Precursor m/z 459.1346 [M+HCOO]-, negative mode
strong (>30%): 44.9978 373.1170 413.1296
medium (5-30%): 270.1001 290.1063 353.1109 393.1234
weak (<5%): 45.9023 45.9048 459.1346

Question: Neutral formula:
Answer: C17H20F6N2O3
Question: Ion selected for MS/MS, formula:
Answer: C18H21F6N2O5-
Question: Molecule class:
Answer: Benzoic acids and derivatives
Question: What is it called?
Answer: flecainide
Question: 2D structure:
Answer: O=C(NCC1CCCCN1)c1cc(OCC(F)(F)F)ccc1OCC(F)(F)F
Question: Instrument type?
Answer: Orbitrap ID-X
Question: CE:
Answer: NCE 15%
